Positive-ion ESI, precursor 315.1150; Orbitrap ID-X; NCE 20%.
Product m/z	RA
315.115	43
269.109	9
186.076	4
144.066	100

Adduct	[M+H]+
Neutral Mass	314.1078
Precursor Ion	C14H17F2N2O4+
Fragments	269.109 C13H15F2N2O2+; 186.076 C8H12NO4+; 144.066 C6H10NO3+
Neutral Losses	CH2O2 (formic acid (or H2O + CO)) to 269.109
Formula	C14H16F2N2O4
Groups	carboxylic acid, amide, tertiary amine, benzene ring, morpholine, aryl fluoride
Smiles	O=C(CC(C(=O)O)N1CCOCC1)Nc1ccc(F)cc1F
Name	4-((2,4-difluorophenyl)amino)-2-morpholino-4-oxobutanoic acid
